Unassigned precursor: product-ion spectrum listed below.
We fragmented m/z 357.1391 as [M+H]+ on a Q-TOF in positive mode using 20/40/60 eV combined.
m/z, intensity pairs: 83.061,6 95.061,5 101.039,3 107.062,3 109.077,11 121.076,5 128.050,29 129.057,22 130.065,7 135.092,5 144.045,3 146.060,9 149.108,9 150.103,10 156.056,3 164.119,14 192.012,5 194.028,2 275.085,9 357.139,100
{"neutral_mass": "356.1307", "precursor_ion": "C18H21N4O2S+", "fragments": "275.085 C14H15N2O2S+; 164.119 C9H14N3+; 150.103 C8H12N3+; 149.108 C9H13N2+; 130.065 C9H8N+; 129.057 C9H7N+; 128.050 C9H6N+; 109.077 C6H9N2+", "formula": "C18H20N4O2S", "rdbe": "11", "groups": "sulfonamide, benzene ring, pyridine, piperidine, pyrazole", "smiles": "Cn1nccc1C1CCCCN1S(=O)(=O)c1cccc2cnccc12"}
